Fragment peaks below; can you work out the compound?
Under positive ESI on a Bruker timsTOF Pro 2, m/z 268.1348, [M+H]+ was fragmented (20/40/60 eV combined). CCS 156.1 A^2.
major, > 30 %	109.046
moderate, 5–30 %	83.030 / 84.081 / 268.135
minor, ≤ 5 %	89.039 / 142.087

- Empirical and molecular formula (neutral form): C14H18FNO3
- Can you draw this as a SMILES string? O=C(CO)N1CCCC(OCc2ccccc2F)C1
